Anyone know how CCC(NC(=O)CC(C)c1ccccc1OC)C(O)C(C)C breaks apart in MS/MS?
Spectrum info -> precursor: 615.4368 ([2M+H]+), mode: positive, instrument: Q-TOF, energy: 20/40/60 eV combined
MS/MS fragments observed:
97.100 / 9
114.128 / 59 = C7H16N+
132.140 / 9 = C7H18NO+
135.080 / 63 = C9H11O+
177.092 / 6 = C11H13O2+
234.149 / 4 = C14H20NO2+
290.213 / 30 = C18H28NO2+
308.226 / 100 = C18H30NO3+
Collision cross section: 249.6
